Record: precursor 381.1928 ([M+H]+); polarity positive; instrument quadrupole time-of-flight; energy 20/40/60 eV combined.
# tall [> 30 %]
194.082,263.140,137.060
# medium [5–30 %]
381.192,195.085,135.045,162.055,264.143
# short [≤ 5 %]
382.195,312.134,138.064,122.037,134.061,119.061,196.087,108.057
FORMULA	C21H24N4O3
SMILES	COc1ccc(CN2CCCC2c2nc3ccccc3[nH]2)cc1OCC(N)=O
